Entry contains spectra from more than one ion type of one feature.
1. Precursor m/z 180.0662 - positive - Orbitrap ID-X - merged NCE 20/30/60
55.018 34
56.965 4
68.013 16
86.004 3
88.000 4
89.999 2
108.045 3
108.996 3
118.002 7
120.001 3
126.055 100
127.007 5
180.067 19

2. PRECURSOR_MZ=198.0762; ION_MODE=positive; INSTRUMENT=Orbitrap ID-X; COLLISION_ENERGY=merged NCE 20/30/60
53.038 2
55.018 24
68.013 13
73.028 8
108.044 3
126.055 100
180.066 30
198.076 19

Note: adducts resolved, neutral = 197.0695 from 180.0662 as [M+H-H2O]+; 197.0689 from 198.0762 as [M+H]+.
1. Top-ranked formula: C9H11NO4
2. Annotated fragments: from the [M+H-H2O]+ precursor, 126.055 C6H8NO2+, 55.018 C3H3O+
3. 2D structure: c1c(O)cc(=O)n(CCC(=O)O)c1C
